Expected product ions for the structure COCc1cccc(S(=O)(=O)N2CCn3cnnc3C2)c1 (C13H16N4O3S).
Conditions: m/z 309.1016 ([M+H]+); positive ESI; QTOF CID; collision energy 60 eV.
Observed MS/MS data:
- 123.0671; 1.000
- 96.0564; 0.616
- 97.0638; 0.262
- 70.0407; 0.209
- 91.0546; 0.157
- 89.0392; 0.154
- 82.0406; 0.069
- 109.0516; 0.035
- 77.0395; 0.034
- 83.0484; 0.033
- 116.0497; 0.028
- 170.0723; 0.026
- 184.0883; 0.026
- 95.0361; 0.022
